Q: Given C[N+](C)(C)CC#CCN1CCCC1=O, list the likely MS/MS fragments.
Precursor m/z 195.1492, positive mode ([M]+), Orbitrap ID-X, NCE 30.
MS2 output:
strong (>30%): 136.0757
medium (5-30%): 80.0493 91.0541 108.0807
weak (<5%): 93.0572 195.1496
